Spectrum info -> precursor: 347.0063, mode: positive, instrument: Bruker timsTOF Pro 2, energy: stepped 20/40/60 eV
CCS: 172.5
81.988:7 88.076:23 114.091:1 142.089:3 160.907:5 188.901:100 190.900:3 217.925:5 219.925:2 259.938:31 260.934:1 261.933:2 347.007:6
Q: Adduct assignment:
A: [M+H]+
Q: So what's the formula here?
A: C12H15BrN2O3S
Q: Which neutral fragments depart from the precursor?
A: C4H9NO (morpholine) to 259.938
Q: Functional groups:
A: amide, morpholine, thiophene, aryl bromide
Q: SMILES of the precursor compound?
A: O=C(NCCC(=O)N1CCOCC1)c1csc(Br)c1
